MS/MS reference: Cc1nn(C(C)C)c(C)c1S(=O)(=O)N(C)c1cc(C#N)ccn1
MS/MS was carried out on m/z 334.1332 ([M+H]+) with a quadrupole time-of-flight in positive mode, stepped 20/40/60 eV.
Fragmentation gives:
(95.061,15) [C5H7N2+]; (96.068,14) [C5H8N2+]; (103.030,4) [C6H3N2+]; (105.045,3) [C6H5N2+]; (111.056,8); (132.056,10) [C7H6N3+]; (134.072,10) [C7H8N3+]; (137.108,6) [C8H13N2+]; (138.115,3) [C8H14N2+]; (159.023,100); (161.019,6); (196.019,4); (201.070,87) [C8H13N2O2S+]; (203.066,5); (292.087,27) [C12H14N5O2S+]; (334.134,75) [C15H20N5O2S+]
CCS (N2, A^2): 180.5
